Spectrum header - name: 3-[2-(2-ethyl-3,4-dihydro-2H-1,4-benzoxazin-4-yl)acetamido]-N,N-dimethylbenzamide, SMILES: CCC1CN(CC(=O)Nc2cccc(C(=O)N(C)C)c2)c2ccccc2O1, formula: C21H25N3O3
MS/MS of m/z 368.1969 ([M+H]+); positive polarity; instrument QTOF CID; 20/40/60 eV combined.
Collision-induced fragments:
368.1972 (99, C21H26N3O3+), 323.1391 (26, C19H19N2O3+), 176.1076 (999, C11H14NO+), 163.0995 (22, C10H13NO+), 161.0834 (31, C10H11NO+), 160.0763 (32, C10H10NO+), 147.0683 (95, C9H9NO+), 146.0608 (23, C9H8NO+), 134.0604 (143, C8H8NO+), 122.0604 (31, C7H8NO+), 120.0447 (59, C7H6NO+), 107.0494 (21, C7H7O+), 94.0655 (22, C6H8N+)
